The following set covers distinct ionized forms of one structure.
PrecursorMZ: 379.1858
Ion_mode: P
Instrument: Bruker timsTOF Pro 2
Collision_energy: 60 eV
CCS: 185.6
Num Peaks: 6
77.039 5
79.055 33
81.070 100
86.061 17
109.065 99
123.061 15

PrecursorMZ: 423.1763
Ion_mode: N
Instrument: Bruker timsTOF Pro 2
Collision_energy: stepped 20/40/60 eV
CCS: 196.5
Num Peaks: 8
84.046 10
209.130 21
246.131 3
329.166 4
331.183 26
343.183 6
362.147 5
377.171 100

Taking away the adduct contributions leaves 378.1785 from 379.1858 as [M+H]+, 378.1781 from 423.1763 as [M+HCOO]-.
{"formula": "C20H27FN2O2S", "fragments": "from the [M+HCOO]- precursor, 377.171 C20H26FN2O2S-; 331.183 C19H24FN2O2-; 329.166 C19H22FN2O2-; 84.046 C4H6NO-", "smiles": "O=C1CCCN1C1CCCCC1C(=O)NCc1ccc(F)cc1CSC"}
